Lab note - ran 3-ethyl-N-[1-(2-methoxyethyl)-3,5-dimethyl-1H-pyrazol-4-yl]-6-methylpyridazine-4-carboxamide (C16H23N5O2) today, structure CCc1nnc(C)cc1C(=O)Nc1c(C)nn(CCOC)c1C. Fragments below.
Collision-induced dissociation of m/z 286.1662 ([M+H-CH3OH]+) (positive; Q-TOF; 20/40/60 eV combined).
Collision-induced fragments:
Peak m/z,rel. int.
286.1667,100
121.0764,28
108.0684,16
123.0906,12
149.0712,9
122.0844,7
77.0386,6
164.0822,6
95.0603,3
138.1034,3
136.0871,2
91.0545,2
68.0491,2
Collision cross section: 164.6
